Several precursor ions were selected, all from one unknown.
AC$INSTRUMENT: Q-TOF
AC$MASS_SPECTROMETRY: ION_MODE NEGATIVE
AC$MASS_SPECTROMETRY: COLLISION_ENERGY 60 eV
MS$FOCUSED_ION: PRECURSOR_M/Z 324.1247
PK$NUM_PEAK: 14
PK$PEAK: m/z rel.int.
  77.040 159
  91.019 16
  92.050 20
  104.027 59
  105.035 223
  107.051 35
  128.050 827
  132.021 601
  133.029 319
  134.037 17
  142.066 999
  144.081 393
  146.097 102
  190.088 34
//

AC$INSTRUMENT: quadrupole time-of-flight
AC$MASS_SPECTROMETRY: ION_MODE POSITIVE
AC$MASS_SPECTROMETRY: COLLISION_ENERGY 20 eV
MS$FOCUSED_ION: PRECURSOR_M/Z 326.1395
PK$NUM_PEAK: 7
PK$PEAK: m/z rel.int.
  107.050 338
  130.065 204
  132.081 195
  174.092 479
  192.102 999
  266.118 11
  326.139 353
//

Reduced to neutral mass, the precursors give 325.1320 from 324.1247 as [M-H]-; 325.1322 from 326.1395 as [M+H]+.
FORMULA	C19H19NO4
FRAGMENTS	from the [M+H]+ precursor, 192.102 C11H14NO2+; 174.092 C11H12NO+; 132.081 C9H10N+; 130.065 C9H8N+; 107.050 C7H7O+
SMILES	O=C(O)CC1CCN(C(=O)Cc2ccc(O)cc2)c2ccccc21
